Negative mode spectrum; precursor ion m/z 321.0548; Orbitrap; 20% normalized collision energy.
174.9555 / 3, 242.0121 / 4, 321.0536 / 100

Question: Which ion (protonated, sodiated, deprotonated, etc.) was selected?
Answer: [M-H]-
Question: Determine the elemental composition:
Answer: C17H11ClN4O
Question: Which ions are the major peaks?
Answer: 242.0121 C12H5ClN3O-
Question: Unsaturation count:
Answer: 14
Question: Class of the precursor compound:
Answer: Indoles and derivatives / Pyridoindoles
Question: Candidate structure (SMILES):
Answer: O=C(Nc1cc(Cl)cc2c1[nH]c1cnccc12)c1cccnc1
